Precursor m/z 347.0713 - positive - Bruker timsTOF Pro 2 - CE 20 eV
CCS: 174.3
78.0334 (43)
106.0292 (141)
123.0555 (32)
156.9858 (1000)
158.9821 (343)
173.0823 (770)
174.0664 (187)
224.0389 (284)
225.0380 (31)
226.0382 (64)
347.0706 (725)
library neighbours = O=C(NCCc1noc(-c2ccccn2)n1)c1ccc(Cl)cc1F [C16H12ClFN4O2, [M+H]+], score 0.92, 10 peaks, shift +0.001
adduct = [M+H]+
formula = C16H12ClFN4O2
precursor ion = C16H13ClFN4O2+
fragments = 224.0389 C10H8ClFN3+, 174.0664 C9H8N3O+, 173.0823 C9H9N4+, 156.9858 C7H3ClFO+, 78.0334 C5H4N+
smiles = O=C(NCCc1noc(-c2ccccn2)n1)c1cc(Cl)ccc1F
name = 5-chloro-2-fluoro-N-{2-[5-(pyridin-2-yl)-1,2,4-oxadiazol-3-yl]ethyl}benzamide
